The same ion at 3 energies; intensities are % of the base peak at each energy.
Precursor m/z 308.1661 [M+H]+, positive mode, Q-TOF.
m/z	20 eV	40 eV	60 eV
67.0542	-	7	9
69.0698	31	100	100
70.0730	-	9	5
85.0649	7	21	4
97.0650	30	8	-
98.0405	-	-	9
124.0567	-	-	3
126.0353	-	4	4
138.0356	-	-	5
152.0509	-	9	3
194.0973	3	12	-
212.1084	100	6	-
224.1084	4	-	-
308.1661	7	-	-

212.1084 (C11H15FNO2+) is most intense at low collision energy but is overtaken by 69.0698 (C5H9+) at high collision energy.
Write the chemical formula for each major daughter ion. 212.1084 C11H15FNO2+, 194.0973 C11H13FNO+, 97.0650 C6H9O+, 85.0649 C5H9O+, 69.0698 C5H9+
Which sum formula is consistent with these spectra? C17H22FNO3
Structure, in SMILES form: O=C(Nc1cc(F)ccc1OCC1CCCO1)C1CCCC1
